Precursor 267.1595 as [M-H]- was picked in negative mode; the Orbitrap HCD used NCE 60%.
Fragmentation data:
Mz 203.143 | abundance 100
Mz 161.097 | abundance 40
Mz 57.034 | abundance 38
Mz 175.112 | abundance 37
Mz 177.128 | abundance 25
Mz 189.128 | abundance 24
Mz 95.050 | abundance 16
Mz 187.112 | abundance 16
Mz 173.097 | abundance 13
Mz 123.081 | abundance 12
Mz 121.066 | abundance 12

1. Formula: C15H24O4
2. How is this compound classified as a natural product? Terpenoids; Sesquiterpenoids
3. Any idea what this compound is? 3alpha-hydroxyilicic acid
4. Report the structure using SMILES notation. C=C(C(=O)O)C1CCC2(C)CCC(O)C(C)(O)C2C1
